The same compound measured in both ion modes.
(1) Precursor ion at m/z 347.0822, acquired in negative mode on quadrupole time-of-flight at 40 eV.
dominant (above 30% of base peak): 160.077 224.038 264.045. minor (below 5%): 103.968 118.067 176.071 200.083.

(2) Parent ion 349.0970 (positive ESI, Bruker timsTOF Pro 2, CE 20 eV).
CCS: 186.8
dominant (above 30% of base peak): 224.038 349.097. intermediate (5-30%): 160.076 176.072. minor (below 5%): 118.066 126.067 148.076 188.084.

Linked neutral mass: 348.0895 from 347.0822 as [M-H]-, 348.0897 from 349.0970 as [M+H]+
- Write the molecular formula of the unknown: C15H16N4O4S
- Assign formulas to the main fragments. from the [M+H]+ precursor, 224.038 C10H10NO3S+; 160.076 C10H10NO+
- Give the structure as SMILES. O=C1CCCc2cc(S(=O)(=O)Nc3nnc(C4CC4)o3)ccc2N1
